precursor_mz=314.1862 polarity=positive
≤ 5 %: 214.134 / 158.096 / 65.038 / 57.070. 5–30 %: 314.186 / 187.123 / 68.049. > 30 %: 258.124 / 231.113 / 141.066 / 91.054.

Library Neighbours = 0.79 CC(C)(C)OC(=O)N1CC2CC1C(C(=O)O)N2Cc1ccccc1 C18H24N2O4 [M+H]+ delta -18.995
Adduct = [M+H]+
Formula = C18H23N3O2
Neutral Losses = C4H8 (butene) to 258.124
Groups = tertiary amine, nitrile, carbamate, benzene ring, piperazine, pyrrolidine
Smiles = CC(C)(C)OC(=O)N1CC2CC1C(C#N)N2Cc1ccccc1
Instrument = Orbitrap ID-X
Collision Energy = merged NCE 15/20/60
